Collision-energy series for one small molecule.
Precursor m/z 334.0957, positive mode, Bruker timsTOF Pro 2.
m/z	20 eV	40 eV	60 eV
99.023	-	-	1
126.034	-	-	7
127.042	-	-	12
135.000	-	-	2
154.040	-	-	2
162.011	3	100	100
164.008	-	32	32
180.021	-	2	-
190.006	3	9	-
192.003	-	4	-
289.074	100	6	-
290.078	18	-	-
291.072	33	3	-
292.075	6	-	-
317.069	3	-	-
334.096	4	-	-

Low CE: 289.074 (C15H14ClN2O2+) most intense. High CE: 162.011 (C9H5ClN+) most intense.
Adduct: [M+H]+
Fragments: 289.074 C15H14ClN2O2+, 162.011 C9H5ClN+, 127.042 C9H5N+
Formula: C16H16ClN3O3
Smiles: COC1CC(C(N)=O)N(C(=O)c2ccc3ccc(Cl)cc3n2)C1
